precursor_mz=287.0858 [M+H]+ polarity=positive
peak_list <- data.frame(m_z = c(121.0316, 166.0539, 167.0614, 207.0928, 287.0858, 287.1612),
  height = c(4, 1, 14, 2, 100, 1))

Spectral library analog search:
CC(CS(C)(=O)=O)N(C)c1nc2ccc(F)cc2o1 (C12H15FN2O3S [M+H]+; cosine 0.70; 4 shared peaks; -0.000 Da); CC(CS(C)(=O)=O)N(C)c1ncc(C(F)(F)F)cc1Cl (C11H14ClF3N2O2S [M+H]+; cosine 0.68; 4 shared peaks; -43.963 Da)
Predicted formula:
C12H15FN2O3S
Q: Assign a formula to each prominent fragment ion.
167.0614 C8H8FN2O+, 121.0316 C4H9O2S+
Best-matching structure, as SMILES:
C(C)(CS(C)(=O)=O)N(C)c1nc2c(F)cccc2o1
Instrument:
Orbitrap ID-X
CE:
NCE 20%
